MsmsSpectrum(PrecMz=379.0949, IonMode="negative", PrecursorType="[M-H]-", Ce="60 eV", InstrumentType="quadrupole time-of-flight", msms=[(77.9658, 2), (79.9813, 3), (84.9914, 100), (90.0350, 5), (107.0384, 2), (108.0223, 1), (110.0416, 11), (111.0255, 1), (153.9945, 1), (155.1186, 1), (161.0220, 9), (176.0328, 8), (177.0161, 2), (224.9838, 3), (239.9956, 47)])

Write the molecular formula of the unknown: C15H19F3N2O4S. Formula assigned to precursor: C15H18F3N2O4S-. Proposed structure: CCNC(=O)C1(NS(=O)(=O)c2ccc(OC(F)(F)F)cc2)CCCC1.
